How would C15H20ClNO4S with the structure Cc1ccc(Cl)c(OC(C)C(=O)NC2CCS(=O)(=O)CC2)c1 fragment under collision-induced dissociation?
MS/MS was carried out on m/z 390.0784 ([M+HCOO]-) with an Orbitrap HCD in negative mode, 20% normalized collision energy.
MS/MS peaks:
# w [≤ 5 %]
202.054; 272.051
# m [5–30 %]
44.998; 141.011
# s [> 30 %]
344.072
